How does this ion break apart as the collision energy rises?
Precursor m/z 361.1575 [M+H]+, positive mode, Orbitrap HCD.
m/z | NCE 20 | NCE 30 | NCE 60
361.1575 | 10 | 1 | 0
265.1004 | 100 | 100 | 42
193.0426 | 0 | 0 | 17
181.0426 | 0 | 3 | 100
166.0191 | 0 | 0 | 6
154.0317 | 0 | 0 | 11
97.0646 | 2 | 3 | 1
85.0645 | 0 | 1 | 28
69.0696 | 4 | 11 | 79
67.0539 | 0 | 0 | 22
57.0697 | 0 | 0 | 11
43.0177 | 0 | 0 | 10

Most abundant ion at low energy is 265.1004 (C13H17N2O2S+); at high energy it is 181.0426 (C8H9N2OS+).
1. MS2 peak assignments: 265.1004 C13H17N2O2S+, 193.0426 C9H9N2OS+, 181.0426 C8H9N2OS+, 85.0645 C5H9O+, 69.0696 C5H9+, 67.0539 C5H7+, 57.0697 C4H9+
2. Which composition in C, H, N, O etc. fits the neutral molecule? C19H24N2O3S
3. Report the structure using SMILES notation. COc1ccc2sc(N(CC3CCCO3)C(=O)C3CCCC3)nc2c1
